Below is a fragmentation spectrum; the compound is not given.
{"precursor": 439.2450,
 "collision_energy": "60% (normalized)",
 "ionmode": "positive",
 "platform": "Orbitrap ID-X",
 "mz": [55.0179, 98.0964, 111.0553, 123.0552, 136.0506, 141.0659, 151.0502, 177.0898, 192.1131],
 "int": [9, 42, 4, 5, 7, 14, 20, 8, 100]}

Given [M+H]+, one obtains M = 439.2450 - 1.0073 = 438.2377 Da.
How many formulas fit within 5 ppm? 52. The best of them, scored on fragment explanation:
C23H30N6O3 -0.5 ppm, 100%
C14H32FN10O3P -0.7 ppm, 100%
C17H31N10O2P +1.9 ppm, 100%
C18H30F4N6O2 +2.5 ppm, 100%
C20H31FN6O4 -3.1 ppm, 100%
Coverage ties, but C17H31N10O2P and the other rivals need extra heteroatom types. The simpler C23H30N6O3 is right (-0.5 ppm; RDBE 12).
Interpretation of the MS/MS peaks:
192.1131 C10H14N3O+, loss of C13H17N3O2
177.0898 C9H11N3O+, loss of C14H20N3O2
151.0502 C7H7N2O2+, loss of C16H24N4O
136.0506 C6H6N3O+, loss of C17H25N3O2
123.0552 C6H7N2O+, loss of C17H24N4O2
98.0964 C6H12N+, loss of C17H19N5O3
55.0179 C3H3O+, loss of C20H28N6O2
Fragments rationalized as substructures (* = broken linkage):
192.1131 *Oc1ccc2nc(C(C)(C)C)cn2n1
151.0502 *C(=O)Cn1cnc(C)cc1=O
136.0506 *Oc1ccc2nc(*)cn2n1
123.0552 *Cn1cnc(C)cc1=O
Assigned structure c1nc(C)cc(=O)n1CC(=O)N1CCC(COc2ccc3nc(C(C)(C)C)cn3n2)CC1; molecular formula C23H30N6O3.
